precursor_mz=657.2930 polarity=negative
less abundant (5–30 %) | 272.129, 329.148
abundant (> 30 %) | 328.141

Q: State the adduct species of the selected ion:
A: [2M-H]-
Q: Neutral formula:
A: C16H19N5O3
Q: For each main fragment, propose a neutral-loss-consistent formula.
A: 328.141 C16H18N5O3-
Q: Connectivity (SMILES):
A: CC(C(=O)N1CCC(C)(C(=O)O)C1)n1nnc(-c2ccccc2)n1
Q: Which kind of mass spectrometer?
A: Bruker timsTOF Pro 2
Q: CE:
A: 20 eV
Q: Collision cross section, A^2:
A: 268.7
